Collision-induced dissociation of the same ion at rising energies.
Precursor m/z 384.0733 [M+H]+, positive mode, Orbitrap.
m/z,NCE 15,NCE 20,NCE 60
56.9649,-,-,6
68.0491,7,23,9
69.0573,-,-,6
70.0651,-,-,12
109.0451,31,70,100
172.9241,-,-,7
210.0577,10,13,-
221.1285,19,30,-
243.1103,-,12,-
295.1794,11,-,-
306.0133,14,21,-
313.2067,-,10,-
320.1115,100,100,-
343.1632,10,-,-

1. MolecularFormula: C17H18FNO4S2
2. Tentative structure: O=S(=O)(c1ccccc1)C1CCN(S(=O)(=O)Cc2cccc(F)c2)C1
